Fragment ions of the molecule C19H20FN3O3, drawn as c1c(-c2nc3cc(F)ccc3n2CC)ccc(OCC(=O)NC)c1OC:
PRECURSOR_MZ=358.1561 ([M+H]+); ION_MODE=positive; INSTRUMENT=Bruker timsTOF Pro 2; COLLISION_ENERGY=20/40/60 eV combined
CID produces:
over 30%: 358.158 285.104
5 to 30%: 287.120 272.096 257.109 257.073 256.087 229.078 227.099
up to 5%: 255.057 244.065 243.094 240.106 227.062 213.083 201.082 200.075 199.067 187.067 110.041
Ion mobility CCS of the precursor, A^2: 190.8
